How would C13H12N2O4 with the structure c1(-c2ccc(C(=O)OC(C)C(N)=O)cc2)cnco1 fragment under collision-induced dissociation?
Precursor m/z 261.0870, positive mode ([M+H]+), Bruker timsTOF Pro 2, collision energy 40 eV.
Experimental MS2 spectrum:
Peak | mz | rel_int
--- | --- | ---
1 | 190.051 | 1.00
2 | 135.045 | 0.76
3 | 91.055 | 0.46
4 | 162.056 | 0.22
5 | 107.050 | 0.20
6 | 117.058 | 0.15
7 | 116.050 | 0.14
8 | 118.065 | 0.12
9 | 149.024 | 0.12
10 | 144.045 | 0.12
11 | 147.045 | 0.10
12 | 103.054 | 0.06
13 | 77.039 | 0.04
14 | 89.039 | 0.03
15 | 134.061 | 0.02
